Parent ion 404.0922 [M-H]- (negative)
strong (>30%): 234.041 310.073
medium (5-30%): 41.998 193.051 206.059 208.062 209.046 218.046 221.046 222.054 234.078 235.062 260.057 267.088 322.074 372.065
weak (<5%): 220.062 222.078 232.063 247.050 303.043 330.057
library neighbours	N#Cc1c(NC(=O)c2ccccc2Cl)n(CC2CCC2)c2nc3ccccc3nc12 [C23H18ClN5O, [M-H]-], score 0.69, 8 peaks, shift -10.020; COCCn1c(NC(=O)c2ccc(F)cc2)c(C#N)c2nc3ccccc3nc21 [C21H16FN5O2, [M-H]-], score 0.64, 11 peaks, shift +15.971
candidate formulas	C21H16ClN5O2 (+0.6 ppm), C13H14F3N7O5 (-3.4 ppm), C11H21F5NO7P (+4.7 ppm); 91 CHNOPSFCl formulas within 5 ppm
formula	C21H16ClN5O2
fragments	310.073 C18H8N5O-, 234.041 C12H4N5O-, 193.051 C11H5N4-
groups	amide, methoxy, nitrile, benzene ring, aryl chloride
smiles	c1cccc2nc3c(C#N)c(NC(=O)c4ccccc4Cl)n(CCOC)c3nc12
instrument	Orbitrap ID-X
collision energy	NCE 60
